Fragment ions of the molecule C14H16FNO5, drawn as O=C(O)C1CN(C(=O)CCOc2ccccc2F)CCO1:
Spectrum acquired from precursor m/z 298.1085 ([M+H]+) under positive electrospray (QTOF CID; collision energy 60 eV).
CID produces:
95.0298 100 C6H4F+
86.0608 85 C4H8NO+
97.0454 59 C6H6F+
77.0395 46
125.0399 38 C7H6FO+
75.0234 27 C6H3+
84.0448 9 C4H6NO+
